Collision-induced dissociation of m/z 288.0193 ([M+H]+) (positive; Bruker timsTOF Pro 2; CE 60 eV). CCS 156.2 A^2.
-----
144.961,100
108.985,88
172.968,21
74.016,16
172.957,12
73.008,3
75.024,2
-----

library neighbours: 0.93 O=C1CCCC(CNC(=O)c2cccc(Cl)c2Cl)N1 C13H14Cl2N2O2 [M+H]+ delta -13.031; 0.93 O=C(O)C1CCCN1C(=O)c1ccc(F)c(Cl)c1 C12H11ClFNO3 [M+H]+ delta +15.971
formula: C12H11Cl2NO3
smiles: O=C(O)CN(C(=O)c1cccc(Cl)c1Cl)C1CC1
